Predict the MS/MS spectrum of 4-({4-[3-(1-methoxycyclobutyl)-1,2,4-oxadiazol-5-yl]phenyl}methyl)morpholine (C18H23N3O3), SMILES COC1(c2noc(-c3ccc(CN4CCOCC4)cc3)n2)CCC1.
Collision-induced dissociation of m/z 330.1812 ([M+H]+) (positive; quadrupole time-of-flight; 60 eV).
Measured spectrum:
+++ > 30 %: 89.039 [C7H5+]; 90.047 [C7H6+]; 118.042 | ++ 5–30 %: 116.050 [C8H6N+]; 131.061 [C8H7N2+] | + ≤ 5 %: 77.039 [C6H5+]; 85.066 [C5H9O+]; 104.050 [C7H6N+]; 130.053 [C8H6N2+]; 132.045; 144.069 [C9H8N2+]; 159.056 [C9H7N2O+]; 171.093 [C11H11N2+]
